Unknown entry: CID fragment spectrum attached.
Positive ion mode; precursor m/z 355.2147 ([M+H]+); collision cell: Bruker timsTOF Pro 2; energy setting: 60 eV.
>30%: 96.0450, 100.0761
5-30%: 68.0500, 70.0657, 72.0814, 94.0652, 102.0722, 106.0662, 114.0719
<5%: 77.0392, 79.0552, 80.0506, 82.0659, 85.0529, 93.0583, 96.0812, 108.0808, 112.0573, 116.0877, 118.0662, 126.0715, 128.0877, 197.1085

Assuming [M+H]+, what neutral mass results? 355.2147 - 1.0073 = 354.2074 Da.
10 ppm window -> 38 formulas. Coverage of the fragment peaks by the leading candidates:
C17H27FN4O3 +2.0 ppm, 99%
C22H27FN2O -9.4 ppm, 100%
C13H23FN10O +9.6 ppm, 99%
On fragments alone C17H27FN4O3 and C22H27FN2O are a draw. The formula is C17H27FN4O3 (+2.0 ppm, RDBE 6).
Fragment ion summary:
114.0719 C6H9FN+, loss of C11H19N3O3
108.0808 C7H10N+, loss of C10H18FN3O3
102.0722 C5H9FN+, loss of C12H19N3O3
100.0761 C5H10NO+, loss of C12H18FN3O2; methylene-morpholinium
96.0450 C5H6NO+, loss of C12H22FN3O2
94.0652 C6H8N+, loss of C11H20FN3O3
72.0814 C4H10N+, loss of C13H18FN3O3
70.0657 C4H8N+, loss of C13H20FN3O3; pyrrolinium (proline/pyrrolidine immonium)
68.0500 C4H6N+, loss of C13H22FN3O3
Bond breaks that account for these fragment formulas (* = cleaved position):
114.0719 *CC1CC(F)CN1C*
100.0761 *C1CN(C)CCO1
96.0450 *Cc1cc(C)no1
72.0814 *CCN(C)C*
Annotation: Cc1cc(CN2CC(F)CC2CN(C)C(=O)C2CN(C)CCO2)on1, C17H27FN4O3
